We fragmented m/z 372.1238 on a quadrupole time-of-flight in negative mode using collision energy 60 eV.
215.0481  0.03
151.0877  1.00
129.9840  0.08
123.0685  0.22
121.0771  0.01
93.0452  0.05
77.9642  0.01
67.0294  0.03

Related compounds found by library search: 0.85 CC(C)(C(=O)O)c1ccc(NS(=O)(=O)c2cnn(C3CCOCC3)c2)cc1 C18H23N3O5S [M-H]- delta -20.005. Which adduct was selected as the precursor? [M-H]-. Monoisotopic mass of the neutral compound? 373.1308. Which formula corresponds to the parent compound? C15H23N3O6S. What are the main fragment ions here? 151.0877 C8H11N2O-, 129.9840 C3H2N2O2S-, 123.0685 C7H9NO-, 93.0452 C5H5N2-. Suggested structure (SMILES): COCC1(C(=O)O)CCCN1S(=O)(=O)c1cnn(C2CCOCC2)c1.
